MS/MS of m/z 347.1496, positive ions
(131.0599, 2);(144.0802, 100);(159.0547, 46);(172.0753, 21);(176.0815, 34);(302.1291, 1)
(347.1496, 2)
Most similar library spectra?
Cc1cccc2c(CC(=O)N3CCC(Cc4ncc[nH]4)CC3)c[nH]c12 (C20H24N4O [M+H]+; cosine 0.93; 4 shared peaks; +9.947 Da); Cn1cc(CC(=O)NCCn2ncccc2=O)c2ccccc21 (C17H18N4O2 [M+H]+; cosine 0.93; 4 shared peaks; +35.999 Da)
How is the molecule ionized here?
[M+H]+
What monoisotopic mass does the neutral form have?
346.1430
Formula:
C20H18N4O2
Functional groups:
amide, benzene ring, indole, furan
Translate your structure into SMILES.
Cn1cc(CC(=O)NCc2nccnc2-c2ccco2)c2ccccc21
Which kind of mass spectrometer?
Orbitrap ID-X
Which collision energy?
NCE 30
